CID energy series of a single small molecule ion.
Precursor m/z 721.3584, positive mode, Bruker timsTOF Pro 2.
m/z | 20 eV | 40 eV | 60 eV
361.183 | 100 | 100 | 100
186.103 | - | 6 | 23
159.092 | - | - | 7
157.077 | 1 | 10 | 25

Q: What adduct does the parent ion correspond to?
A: [2M+H]+
Q: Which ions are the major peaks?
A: 361.183 C19H23F2N4O+; 157.077 C7H10FN2O+
Q: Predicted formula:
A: C19H22F2N4O
Q: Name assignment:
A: N-[4-(difluoromethyl)cyclohexyl]-1-phenyl-1H,4H,5H,6H-pyrrolo[3,4-c]pyrazole-5-carboxamide
Q: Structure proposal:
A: O=C(NC1CCC(C(F)F)CC1)N1Cc2cnn(-c3ccccc3)c2C1
